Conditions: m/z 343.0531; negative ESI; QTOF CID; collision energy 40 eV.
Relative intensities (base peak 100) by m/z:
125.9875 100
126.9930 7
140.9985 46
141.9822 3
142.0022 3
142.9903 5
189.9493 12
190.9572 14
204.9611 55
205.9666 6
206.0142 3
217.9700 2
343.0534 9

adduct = [M-H]-
formula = C14H17ClN2O4S
smiles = CN(C)C(CNS(=O)(=O)c1ccc(Cl)c(O)c1)c1ccco1
name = 4-chloro-N-[2-(dimethylamino)-2-(furan-2-yl)ethyl]-3-hydroxybenzene-1-sulfonamide
